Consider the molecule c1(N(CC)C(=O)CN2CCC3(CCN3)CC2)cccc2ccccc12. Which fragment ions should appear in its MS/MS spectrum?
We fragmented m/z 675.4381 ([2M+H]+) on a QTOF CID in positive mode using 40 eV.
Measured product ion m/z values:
BIG PEAKS (above 30% of base peak):
307.1809 [C20H23N2O+]; 241.1339 [C15H17N2O+]; 255.1497 [C16H19N2O+]; 309.1968 [C20H25N2O+]
MID-SIZE PEAKS (5-30%):
338.2228 [C21H28N3O+]; 319.1803 [C21H23N2O+]; 110.0970 [C7H12N+]; 112.1126 [C7H14N+]; 124.1135 [C8H14N+]
SMALL PEAKS (below 5%):
84.0821 [C5H10N+]; 96.0810 [C6H10N+]
